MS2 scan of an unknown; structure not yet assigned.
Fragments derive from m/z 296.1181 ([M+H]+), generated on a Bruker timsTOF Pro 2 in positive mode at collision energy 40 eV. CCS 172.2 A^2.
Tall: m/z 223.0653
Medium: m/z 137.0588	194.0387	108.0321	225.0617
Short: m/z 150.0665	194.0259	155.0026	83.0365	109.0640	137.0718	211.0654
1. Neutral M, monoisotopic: 295.1103
2. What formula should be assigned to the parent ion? C12H18N5O2S+
3. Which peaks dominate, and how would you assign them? 223.0653 C9H11N4OS+; 194.0387 C8H8N3OS+
4. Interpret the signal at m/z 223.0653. C9H11N4OS+
5. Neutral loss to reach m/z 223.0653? C3H7NO
6. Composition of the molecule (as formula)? C12H17N5O2S
7. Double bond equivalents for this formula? 7
8. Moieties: amide, aniline nitrogen, pyrimidine
9. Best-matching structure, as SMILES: CCCc1cc(=O)n2nc(NCC(=O)NCC)sc2n1
